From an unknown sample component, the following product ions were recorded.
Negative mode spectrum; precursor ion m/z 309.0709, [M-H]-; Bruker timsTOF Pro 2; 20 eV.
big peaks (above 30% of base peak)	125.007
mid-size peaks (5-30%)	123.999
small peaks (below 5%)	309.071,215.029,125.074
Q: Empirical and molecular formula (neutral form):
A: C17H14N2O2S
Q: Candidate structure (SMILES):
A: N#Cc1ccc(N2CCC(Sc3ccccc3O)C2=O)cc1
